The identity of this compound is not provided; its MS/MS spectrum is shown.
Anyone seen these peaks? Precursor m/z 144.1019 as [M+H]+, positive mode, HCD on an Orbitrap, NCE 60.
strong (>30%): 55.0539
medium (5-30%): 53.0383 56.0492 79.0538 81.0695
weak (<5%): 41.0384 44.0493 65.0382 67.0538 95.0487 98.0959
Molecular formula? C7H13NO2. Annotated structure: NC(CC1CCC1)C(=O)O.
